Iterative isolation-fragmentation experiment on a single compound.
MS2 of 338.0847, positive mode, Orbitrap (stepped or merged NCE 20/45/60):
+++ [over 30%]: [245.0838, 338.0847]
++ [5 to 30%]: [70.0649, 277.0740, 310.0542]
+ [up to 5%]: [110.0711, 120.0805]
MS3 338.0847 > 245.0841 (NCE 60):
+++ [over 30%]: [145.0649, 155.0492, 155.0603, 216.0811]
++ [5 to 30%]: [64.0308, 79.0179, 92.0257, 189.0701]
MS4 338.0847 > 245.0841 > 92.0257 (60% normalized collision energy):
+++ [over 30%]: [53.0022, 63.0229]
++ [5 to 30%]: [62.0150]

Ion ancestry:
C19H16NO3S+ -(C2H5O2S)-> C17H11NO+
adduct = [M+H]+
formula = C19H15NO3S
smiles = CCS(=O)(=O)c1ccc2oc(-c3ccc4ccccc4c3)nc2c1
name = Ezutromid
